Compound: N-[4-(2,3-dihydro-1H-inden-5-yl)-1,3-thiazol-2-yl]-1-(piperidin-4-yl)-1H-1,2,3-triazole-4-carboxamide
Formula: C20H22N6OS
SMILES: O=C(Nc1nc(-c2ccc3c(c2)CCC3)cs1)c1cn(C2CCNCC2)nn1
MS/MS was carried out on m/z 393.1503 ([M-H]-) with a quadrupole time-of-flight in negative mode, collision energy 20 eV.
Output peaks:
214.056 3
215.065 100
239.065 4
337.151 5
365.145 5
393.152 21
